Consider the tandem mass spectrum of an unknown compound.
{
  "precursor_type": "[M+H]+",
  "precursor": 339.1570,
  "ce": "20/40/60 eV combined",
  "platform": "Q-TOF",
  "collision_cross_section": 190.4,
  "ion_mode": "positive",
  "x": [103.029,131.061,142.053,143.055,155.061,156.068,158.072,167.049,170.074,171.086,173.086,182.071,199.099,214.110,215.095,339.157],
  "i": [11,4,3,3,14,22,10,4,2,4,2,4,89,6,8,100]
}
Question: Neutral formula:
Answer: C17H18N6O2
Question: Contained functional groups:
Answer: amide; pyridine; pyrazole
Question: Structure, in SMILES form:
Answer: Cc1cc(C)n(-c2ccc(-c3noc(CNC(=O)C4CC4)n3)cn2)n1
